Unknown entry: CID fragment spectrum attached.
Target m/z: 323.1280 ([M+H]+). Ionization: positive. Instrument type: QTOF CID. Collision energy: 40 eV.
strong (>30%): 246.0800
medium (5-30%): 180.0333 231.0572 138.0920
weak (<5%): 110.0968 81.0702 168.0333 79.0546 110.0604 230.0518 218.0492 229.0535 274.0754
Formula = C15H19ClN4O2
Smiles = CNC(=O)CC1(O)CCCN(c2ncc(Cl)c(C)c2C#N)C1
